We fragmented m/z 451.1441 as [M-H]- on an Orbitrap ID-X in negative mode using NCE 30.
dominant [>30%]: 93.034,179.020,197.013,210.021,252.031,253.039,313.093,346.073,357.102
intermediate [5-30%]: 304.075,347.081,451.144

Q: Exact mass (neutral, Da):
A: 452.1518
Q: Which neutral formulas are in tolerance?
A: C11H24F4N10OS2 (+0.4 ppm), C23H24N4O4S (-1.0 ppm), C21H31Cl2FO5 (-4.2 ppm); 138 CHNOPSFCl formulas within 5 ppm
Q: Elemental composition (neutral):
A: C23H24N4O4S
Q: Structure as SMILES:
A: Cn1c(=O)[nH]c(=O)c2c1nc(SCCc1ccccc1)n2CC(O)COc1ccccc1
Q: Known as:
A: 7-(2-hydroxy-3-phenoxypropyl)-3-methyl-8-[(2-phenylethyl)sulfanyl]-3,7-dihydro-1H-purine-2,6-dione
